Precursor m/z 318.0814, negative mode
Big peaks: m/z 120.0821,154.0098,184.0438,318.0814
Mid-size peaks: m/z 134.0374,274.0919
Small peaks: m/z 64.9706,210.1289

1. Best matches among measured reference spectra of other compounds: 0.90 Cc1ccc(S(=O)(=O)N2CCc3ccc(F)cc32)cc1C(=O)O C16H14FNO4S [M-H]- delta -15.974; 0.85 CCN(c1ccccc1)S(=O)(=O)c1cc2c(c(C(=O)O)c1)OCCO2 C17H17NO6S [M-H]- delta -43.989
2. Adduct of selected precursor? [M-H]-
3. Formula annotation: C16H17NO4S
4. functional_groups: carboxylic acid, aniline nitrogen, sulfonamide, benzene ring
5. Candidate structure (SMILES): S(=O)(=O)(c1cc(C(=O)O)ccc1C)N(CC)c1ccccc1
6. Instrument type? Bruker timsTOF Pro 2
7. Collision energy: 20 eV
8. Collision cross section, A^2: 175.1
